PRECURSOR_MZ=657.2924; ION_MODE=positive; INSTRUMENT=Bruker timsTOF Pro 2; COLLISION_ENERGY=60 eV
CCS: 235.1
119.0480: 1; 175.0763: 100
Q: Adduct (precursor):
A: [2M+H]+
Q: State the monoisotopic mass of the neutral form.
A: 328.1423
Q: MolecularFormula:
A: C18H20N2O4
Q: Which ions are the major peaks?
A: 175.0763 C11H11O2+
Q: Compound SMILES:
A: O=C1CC(N(C(=O)c2cccc(C3CCOC3)c2)C2CC2)C(=O)N1
